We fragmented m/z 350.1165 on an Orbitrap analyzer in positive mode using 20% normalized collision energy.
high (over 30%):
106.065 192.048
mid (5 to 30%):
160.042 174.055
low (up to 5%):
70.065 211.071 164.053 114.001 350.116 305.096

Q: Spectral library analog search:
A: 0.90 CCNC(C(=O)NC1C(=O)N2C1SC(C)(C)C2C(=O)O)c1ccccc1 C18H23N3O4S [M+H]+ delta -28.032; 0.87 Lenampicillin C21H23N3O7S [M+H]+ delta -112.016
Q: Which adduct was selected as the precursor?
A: [M+H]+
Q: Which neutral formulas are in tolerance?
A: C19H15F4NO (+0.7 ppm), C16H19N3O4S (-1.2 ppm), C8H18ClF2N7O4 (+4.4 ppm), C20H11N7 (+4.7 ppm); 43 CHNOPSFCl formulas within 5 ppm
Q: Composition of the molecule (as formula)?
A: C16H19N3O4S
Q: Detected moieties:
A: carboxylic acid; amide; lactam; primary amine; thioether; benzene ring
Q: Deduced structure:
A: CC1(C)SC2C(NC(=O)C(N)c3ccccc3)C(=O)N2C1C(=O)O
Q: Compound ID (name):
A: Ampicillin
